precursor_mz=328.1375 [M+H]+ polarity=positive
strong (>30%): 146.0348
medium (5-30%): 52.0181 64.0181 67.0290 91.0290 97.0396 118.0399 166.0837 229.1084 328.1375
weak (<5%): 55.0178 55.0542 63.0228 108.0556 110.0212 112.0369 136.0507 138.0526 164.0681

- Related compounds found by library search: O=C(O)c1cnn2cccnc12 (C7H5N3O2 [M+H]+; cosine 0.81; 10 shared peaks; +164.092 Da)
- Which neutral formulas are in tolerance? C14H24F3NS2 (0.0 ppm), C16H22FNO3S (-0.7 ppm), C14H16F3N5O (-1.4 ppm), C13H20F3NO5 (+2.6 ppm), C16H20ClF2N3 (-3.5 ppm); 21 CHNOPSFCl formulas within 5 ppm
- Top-ranked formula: C14H16F3N5O
- Can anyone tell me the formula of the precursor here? C14H17F3N5O+
- Assign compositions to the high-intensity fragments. 229.1084 C12H13N4O+; 166.0837 C7H11F3N+; 164.0681 C7H9F3N+; 146.0348 C7H4N3O+; 118.0399 C6H4N3+; 64.0181 C4H2N+; 55.0178 C3H3O+; 52.0181 C3H2N+
- Tentative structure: FC(F)(F)CN1CCC(NC(=O)c2cnn3ccncc23)CC1
- Which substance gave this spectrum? N-[1-(2,2,2-trifluoroethyl)piperidin-4-yl]pyrazolo[1,5-a]pyrazine-3-carboxamide
- Instrument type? Orbitrap ID-X, MSn scans merged into one pseudo-MS2
- Energy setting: merged NCE 20/30/40/60
